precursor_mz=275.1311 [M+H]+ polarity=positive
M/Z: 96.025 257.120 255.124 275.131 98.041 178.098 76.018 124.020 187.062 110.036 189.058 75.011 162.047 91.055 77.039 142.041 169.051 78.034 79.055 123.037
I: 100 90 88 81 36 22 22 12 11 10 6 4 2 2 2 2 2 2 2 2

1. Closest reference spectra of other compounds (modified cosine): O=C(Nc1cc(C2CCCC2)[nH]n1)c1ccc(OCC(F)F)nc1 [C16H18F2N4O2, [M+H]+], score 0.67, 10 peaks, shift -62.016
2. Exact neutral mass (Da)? 274.1230
3. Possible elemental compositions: C16H19ClN2 (+0.5 ppm), C11H16F2N4O2 (-1.1 ppm), C14H15FN4O (+3.0 ppm); 21 CHNOPSFCl formulas within 10 ppm
4. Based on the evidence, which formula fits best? C14H15FN4O
5. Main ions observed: 257.120 C14H14FN4+; 255.124 C14H15N4O+; 96.025 C5H3FN+
6. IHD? 9
7. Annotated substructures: amide; pyridine; pyrazole; aryl fluoride
8. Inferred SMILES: O=C(Nc1cc(C2CCCC2)[nH]n1)c1ncccc1F
9. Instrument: Bruker timsTOF Pro 2
10. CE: stepped 20/40/60 eV
11. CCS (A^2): 164.8
